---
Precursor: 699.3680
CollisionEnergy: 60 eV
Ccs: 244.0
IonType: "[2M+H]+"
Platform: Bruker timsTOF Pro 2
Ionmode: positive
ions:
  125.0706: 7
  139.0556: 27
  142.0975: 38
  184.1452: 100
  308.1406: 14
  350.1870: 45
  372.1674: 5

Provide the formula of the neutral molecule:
C18H24FN3O3
What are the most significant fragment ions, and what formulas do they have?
350.1870 C18H25FN3O3+; 308.1406 C15H19FN3O3+; 184.1452 C9H18N3O+; 142.0975 C6H12N3O+; 139.0556 C8H8FO+
Report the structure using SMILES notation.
COc1ccc(F)cc1CC(=O)N1CCC2C(C1)NC(=O)N2C(C)C
Compound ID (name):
(3aR,7aS)-5-[2-(5-fluoro-2-methoxyphenyl)acetyl]-1-(propan-2-yl)-octahydro-1H-imidazo[4,5-c]pyridin-2-one
